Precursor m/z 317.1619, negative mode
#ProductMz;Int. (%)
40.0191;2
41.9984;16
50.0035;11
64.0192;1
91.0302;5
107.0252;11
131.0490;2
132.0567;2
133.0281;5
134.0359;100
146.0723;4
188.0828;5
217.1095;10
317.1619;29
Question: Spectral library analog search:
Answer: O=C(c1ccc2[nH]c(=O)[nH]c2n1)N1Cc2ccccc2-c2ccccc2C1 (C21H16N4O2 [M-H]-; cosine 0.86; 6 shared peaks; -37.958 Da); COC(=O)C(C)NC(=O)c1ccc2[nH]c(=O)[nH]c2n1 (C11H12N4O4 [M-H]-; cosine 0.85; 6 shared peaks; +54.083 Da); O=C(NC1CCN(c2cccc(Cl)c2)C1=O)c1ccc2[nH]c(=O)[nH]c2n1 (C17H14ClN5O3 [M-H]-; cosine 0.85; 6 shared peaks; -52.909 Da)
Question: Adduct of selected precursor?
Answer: [M-H]-
Question: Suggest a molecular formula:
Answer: C16H22N4O3
Question: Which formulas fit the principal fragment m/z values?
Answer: 217.1095 C11H13N4O-, 188.0828 C10H10N3O-, 146.0723 C8H8N3-, 134.0359 C6H4N3O-, 133.0281 C6H3N3O-, 50.0035 C3N-, 41.9984 CNO-
Question: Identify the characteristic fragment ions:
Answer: 41.9984 = cyanate
Question: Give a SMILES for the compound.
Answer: C1CN(C(=O)COCCC)CCC1n1c(=O)[nH]c2cccnc21
Question: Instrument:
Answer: Orbitrap ID-X, MSn scans merged into one pseudo-MS2
Question: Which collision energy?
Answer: stepped or merged NCE 20/40/45/60
